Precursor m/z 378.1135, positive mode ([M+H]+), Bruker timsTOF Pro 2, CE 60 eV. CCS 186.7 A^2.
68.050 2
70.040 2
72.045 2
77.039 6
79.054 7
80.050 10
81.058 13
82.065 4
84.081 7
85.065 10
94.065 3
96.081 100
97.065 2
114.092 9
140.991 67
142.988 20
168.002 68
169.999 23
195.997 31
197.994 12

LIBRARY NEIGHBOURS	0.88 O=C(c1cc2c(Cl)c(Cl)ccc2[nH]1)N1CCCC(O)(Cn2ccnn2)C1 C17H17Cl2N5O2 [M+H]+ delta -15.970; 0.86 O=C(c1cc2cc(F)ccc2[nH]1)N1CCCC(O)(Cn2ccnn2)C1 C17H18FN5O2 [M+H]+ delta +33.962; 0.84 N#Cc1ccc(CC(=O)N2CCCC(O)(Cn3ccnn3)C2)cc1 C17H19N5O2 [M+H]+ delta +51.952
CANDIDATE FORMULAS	C11H25Cl2N5O3S (+1.9 ppm), C17H17ClFN5O2 (+2.0 ppm), C10H19F3N5O5P (-3.6 ppm), C15H25ClN3O2PS (-8.3 ppm); 120 CHNOPSFCl formulas within 10 ppm
FORMULA	C17H17ClFN5O2
FRAGMENTS	195.997 C9H4ClFNO+, 168.002 C8H4ClFN+, 96.081 C6H10N+, 85.065 C5H9O+, 80.050 C5H6N+
GROUPS	amide; alcohol; benzene ring; indole; piperidine; aryl fluoride; aryl chloride
SMILES	O=C(c1[nH]c2ccc(F)cc2c1Cl)N1CCCC(O)(Cn2ccnn2)C1
NAME	1-(3-chloro-5-fluoro-1H-indole-2-carbonyl)-3-[(1H-1,2,3-triazol-1-yl)methyl]piperidin-3-ol
